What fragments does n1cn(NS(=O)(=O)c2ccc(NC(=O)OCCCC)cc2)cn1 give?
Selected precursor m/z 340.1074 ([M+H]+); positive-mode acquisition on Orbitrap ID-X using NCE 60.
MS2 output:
strong (>30%): 70.0396 [C2H4N3+] 80.0490 107.0599
medium (5-30%): 41.0384 [C3H5+] 57.0696 [C4H9+] 84.0426 [C2H4N4+]
